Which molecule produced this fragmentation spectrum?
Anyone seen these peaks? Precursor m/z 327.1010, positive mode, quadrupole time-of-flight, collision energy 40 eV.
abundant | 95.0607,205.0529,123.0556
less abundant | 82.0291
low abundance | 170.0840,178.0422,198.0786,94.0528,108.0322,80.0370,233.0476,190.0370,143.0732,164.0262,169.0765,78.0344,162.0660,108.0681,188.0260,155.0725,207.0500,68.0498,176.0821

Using [M+H]+, the arithmetic 327.1010 - 1.0073 gives 326.0937 Da for M.
Accurate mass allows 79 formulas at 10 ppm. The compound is C17H15ClN4O (+0.9 ppm, 12 rings plus double bonds).
Which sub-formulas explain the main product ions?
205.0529 C11H10ClN2+, loss of C6H6N2O
170.0840 C11H10N2+, loss of C6H6ClN2O
123.0556 C6H7N2O+, loss of C11H9ClN2
95.0607 C5H7N2+, loss of C12H9ClN2O
82.0291 C4H4NO+, loss of C13H12ClN3
Structural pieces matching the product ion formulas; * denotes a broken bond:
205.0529 *N1CCn2c(cc3cc(Cl)ccc32)C1
170.0840 *c1ccc2c(c1)cc1n2CCN(*)C1
123.0556 *C(=O)c1cnnc(C)c1
95.0607 *c1cnnc(C)c1
Assigned: 5-{8-chloro-1H,2H,3H,4H-pyrazino[1,2-a]indole-2-carbonyl}-3-methylpyridazine / C17H15ClN4O / Cc1cc(C(=O)N2CCn3c(cc4cc(Cl)ccc43)C2)cnn1
